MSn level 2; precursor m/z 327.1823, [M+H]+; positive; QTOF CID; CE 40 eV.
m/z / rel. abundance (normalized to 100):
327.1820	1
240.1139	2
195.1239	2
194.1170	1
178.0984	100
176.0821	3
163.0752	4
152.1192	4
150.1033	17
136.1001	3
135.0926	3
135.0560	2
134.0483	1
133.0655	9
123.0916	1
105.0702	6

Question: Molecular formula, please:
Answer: C18H22N4O2
Question: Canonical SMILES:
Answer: CN(C)c1cc(CNC(=O)NC2CCOc3ccccc32)ccn1
Question: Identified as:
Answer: 1-(3,4-dihydro-2H-1-benzopyran-4-yl)-3-{[2-(dimethylamino)pyridin-4-yl]methyl}urea
